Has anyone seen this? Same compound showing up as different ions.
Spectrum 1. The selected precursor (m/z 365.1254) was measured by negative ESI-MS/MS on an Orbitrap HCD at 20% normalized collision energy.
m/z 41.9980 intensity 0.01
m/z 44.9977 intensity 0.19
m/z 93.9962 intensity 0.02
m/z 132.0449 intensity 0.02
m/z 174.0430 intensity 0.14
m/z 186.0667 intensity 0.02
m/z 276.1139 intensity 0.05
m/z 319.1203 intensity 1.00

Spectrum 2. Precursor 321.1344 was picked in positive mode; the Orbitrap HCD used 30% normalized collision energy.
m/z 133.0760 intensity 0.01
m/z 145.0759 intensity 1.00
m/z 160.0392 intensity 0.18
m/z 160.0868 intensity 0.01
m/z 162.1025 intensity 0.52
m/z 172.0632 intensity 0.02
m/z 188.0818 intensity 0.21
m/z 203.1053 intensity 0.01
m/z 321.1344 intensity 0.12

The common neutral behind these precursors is 320.1272 from 365.1254 as [M+HCOO]-, 320.1271 from 321.1344 as [M+H]+.
1. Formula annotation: C18H16N4O2
2. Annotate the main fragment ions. from the [M+HCOO]- precursor, 319.1203 C18H15N4O2-, 174.0430 C9H6N2O2-
3. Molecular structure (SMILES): Cn1c(CNC(=O)Cc2noc3ccccc23)nc2ccccc21
